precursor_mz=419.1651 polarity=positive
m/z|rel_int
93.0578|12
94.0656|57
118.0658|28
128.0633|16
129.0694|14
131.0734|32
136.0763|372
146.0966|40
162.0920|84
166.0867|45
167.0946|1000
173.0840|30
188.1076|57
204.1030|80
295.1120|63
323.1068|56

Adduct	[M+H]+
Neutral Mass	418.1562
Formula	C21H26N2O5S
Groups	amide; sulfonamide; benzene ring; morpholine; furan
Smiles	CC(=O)N1CCc2ccc(S(=O)(=O)N3CCOCC3c3ccc(C)o3)cc2CC1
Instrument	Bruker timsTOF Pro 2
Collision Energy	20/40/60 eV combined
